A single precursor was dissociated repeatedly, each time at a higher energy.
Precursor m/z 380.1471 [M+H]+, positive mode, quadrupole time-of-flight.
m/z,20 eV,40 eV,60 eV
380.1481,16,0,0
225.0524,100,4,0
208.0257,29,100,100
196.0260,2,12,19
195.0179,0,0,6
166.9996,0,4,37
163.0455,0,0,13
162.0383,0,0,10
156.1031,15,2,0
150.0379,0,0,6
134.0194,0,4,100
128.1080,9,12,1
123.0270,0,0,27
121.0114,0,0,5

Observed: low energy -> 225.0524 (C10H13N2S2+) base peak; high energy -> 208.0257 (C10H10NS2+) base peak.
{"formula": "C18H25N3O2S2", "smiles": "c1(-c2ccc(CCNC(=O)C(C)NC(=O)C(C)(C)C)s2)csc(C)n1", "name": "2-(2,2-dimethylpropanamido)-N-{2-[5-(2-methyl-1,3-thiazol-4-yl)thiophen-2-yl]ethyl}propanamide"}
